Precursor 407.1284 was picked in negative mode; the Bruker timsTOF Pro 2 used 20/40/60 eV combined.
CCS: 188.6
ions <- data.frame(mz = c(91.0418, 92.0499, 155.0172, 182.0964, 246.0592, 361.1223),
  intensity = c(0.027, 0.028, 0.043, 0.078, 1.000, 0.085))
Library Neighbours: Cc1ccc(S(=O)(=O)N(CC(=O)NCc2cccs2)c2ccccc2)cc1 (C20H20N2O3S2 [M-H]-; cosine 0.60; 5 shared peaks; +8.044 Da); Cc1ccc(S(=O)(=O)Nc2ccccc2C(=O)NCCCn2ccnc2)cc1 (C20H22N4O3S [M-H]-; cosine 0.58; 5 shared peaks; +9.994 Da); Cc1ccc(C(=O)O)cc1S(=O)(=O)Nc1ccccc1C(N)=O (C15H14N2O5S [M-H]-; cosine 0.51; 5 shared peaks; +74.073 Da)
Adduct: [M+HCOO]-
Candidate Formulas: C18H22N2O4S (+0.5 ppm), C17H24ClFO5 (+1.6 ppm), C8H21ClF2N10S (-7.2 ppm); 100 CHNOPSFCl formulas within 10 ppm
Formula: C18H22N2O4S
Precursor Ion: C19H23N2O6S-
Smiles: Cc1ccc(S(=O)(=O)N(CCC(=O)NCCO)c2ccccc2)cc1
Name: N-(2-hydroxyethyl)-3-(N-phenyl-4-methylbenzenesulfonamido)propanamide
